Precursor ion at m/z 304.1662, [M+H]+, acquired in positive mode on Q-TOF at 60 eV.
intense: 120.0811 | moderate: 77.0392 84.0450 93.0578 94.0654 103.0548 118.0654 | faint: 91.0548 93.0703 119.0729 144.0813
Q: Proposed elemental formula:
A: C16H21N3O3
Q: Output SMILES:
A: CC(=O)Nc1ccc(CCNC(=O)CC2CCC(=O)N2)cc1
